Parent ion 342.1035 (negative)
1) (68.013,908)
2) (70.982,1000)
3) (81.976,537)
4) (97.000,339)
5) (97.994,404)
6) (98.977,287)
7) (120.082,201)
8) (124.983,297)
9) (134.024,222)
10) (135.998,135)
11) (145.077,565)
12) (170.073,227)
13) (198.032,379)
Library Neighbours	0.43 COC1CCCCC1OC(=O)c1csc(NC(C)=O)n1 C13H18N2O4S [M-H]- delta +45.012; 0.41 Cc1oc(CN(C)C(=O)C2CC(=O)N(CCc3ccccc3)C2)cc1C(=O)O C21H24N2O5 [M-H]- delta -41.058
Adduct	[M-H]-
Candidate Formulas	C8H19ClFN9OS (+0.6 ppm), C16H17N5O2S (+1.4 ppm), C13H18FN5O3S (-1.9 ppm); 71 CHNOPSFCl formulas within 10 ppm
Formula	C16H17N5O2S
Precursor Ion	C16H16N5O2S-
Smiles	CCc1ccccc1NC(=O)CN(C)c1nnc(-c2ccon2)s1
Name	N-(2-ethylphenyl)-2-{methyl[5-(1,2-oxazol-3-yl)-1,3,4-thiadiazol-2-yl]amino}acetamide
Instrument	Bruker timsTOF Pro 2
Collision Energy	60 eV
Ccs	207.3
